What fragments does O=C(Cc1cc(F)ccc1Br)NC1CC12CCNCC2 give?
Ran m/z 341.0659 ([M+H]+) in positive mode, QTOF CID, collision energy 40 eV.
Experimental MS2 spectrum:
{"peakList": [[68.0503, 4, "C4H6N+"], [79.0552, 3], [81.0708, 11, "C6H9+"], [82.0659, 10, "C5H8N+"], [91.0550, 3], [93.0707, 7], [94.0661, 3], [95.0735, 7, "C6H9N+"], [98.0972, 21, "C6H12N+"], [108.0811, 4, "C7H10N+"], [110.0971, 100, "C7H12N+"], [127.1232, 4, "C7H15N2+"], [186.9557, 85, "C7H5BrF+"], [231.9771, 4, "C8H8BrFNO+"], [341.0675, 4, "C15H19BrFN2O+"]]}
